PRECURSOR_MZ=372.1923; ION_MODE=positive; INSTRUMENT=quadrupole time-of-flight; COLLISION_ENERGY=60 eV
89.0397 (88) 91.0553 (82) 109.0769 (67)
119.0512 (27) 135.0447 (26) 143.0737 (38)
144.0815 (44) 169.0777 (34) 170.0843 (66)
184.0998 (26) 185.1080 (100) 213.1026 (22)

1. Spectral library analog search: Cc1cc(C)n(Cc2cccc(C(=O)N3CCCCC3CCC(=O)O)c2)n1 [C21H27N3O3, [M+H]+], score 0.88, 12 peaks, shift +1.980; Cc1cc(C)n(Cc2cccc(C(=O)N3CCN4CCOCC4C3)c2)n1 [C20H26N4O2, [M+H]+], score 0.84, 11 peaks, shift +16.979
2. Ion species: [M+H]+
3. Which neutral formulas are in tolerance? C20H25N3O4 (+1.4 ppm), C17H29ClF3NO2 (+3.0 ppm), C20H26ClN5 (-7.1 ppm); 61 CHNOPSFCl formulas within 10 ppm
4. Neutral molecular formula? C20H25N3O4
5. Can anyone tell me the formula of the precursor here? C20H26N3O4+
6. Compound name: 2-(1-{3-[(3,5-dimethyl-1H-pyrazol-1-yl)methyl]phenyl}-N-(oxan-4-yl)formamido)acetic acid
7. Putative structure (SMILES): Cc1cc(C)n(Cc2cccc(C(=O)N(CC(=O)O)C3CCOCC3)c2)n1
